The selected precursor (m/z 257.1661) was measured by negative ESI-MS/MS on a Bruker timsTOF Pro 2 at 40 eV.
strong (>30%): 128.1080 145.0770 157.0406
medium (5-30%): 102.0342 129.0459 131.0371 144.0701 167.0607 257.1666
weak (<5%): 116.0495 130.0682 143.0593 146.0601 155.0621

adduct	[M-H]-
formula	C16H22N2O
smiles	CCC(C)(C)CC(=O)Nc1c(C)[nH]c2ccccc12
